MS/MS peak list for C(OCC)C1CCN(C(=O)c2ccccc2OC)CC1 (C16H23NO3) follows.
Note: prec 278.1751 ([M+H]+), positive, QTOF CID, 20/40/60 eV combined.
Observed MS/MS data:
<ions>
<pt mass_to_charge="77.039" h="22"/>
<pt mass_to_charge="79.055" h="2"/>
<pt mass_to_charge="92.026" h="8"/>
<pt mass_to_charge="135.045" h="100"/>
<pt mass_to_charge="278.176" h="10"/>
</ions>
CCS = 166.2
